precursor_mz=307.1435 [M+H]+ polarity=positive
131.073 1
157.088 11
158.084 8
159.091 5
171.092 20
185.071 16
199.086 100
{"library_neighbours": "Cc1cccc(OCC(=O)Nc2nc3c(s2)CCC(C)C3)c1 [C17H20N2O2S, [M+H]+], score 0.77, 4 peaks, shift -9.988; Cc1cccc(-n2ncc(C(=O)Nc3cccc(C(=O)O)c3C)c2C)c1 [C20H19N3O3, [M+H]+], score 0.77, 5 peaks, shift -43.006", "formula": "C19H18N2O2", "precursor_ion": "C19H19N2O2+", "smiles": "Cc1cccc(OCC(=O)Nc2cccc3nc(C)ccc23)c1", "instrument": "Orbitrap ID-X", "collision_energy": "NCE 60%"}
